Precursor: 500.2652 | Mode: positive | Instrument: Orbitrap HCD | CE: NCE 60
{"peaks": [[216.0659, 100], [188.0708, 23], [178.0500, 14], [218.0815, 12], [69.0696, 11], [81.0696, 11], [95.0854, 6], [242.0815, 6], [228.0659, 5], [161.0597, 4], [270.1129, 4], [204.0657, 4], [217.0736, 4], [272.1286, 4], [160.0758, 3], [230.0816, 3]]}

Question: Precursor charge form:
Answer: [M+H]+
Question: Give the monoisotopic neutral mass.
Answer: 499.2570
Question: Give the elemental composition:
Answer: C28H37NO7
Question: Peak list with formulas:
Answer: 218.0815 C12H12NO3+; 216.0659 C12H10NO3+; 188.0708 C11H10NO2+; 178.0500 C9H8NO3+; 69.0696 C5H9+
Question: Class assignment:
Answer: Carboxylic acids and derivatives / Amino acids, peptides, and analogues
Question: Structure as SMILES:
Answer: CC(=CCc1c(O)cc2c(c1O)CN(C(CCC(=O)O)C(=O)O)C2=O)CCC=C(C)CCC=C(C)C
